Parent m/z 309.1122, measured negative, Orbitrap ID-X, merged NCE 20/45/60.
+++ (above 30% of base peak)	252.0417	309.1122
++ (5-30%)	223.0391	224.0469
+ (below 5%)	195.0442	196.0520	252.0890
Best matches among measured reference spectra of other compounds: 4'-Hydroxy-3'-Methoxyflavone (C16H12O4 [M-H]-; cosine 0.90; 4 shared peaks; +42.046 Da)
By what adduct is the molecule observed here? [M-H]-
MONOISOTOPIC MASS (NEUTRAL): 310.1205
Which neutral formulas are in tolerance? C14H18F4O3 (+0.9 ppm), C20H19FS (+1.1 ppm), C19H18O4 (-3.3 ppm); 24 CHNOPSFCl formulas within 5 ppm
Molecular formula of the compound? C19H18O4
Write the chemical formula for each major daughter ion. 252.0417 C15H8O4-, 224.0469 C14H8O3-, 223.0391 C14H7O3-
Double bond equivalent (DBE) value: 11
Assigned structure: CCCCOc1ccc(-c2cc3ccc(O)cc3oc2=O)cc1
